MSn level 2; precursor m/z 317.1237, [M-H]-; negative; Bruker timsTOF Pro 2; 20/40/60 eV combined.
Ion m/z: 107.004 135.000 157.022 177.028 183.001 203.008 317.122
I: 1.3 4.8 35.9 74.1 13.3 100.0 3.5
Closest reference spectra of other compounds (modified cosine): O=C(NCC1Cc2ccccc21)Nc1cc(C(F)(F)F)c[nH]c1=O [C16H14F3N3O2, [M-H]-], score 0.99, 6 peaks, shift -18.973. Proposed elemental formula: C13H17F3N4O2. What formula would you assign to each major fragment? 203.008 C7H2F3N2O2-; 183.001 C7HF2N2O2-; 177.028 C6H4F3N2O-; 157.022 C6H3F2N2O-. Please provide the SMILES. CN1CCCC(NC(=O)Nc2cc(C(F)(F)F)c[nH]c2=O)C1. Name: 3-(1-methylpiperidin-3-yl)-1-[2-oxo-5-(trifluoromethyl)-1,2-dihydropyridin-3-yl]urea.
